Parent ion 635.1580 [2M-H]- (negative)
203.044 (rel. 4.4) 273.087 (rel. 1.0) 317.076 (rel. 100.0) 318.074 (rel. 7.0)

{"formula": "C13H13F3N2O4", "instrument": "Bruker timsTOF Pro 2", "collision_energy": "40 eV", "ccs": "228.3"}
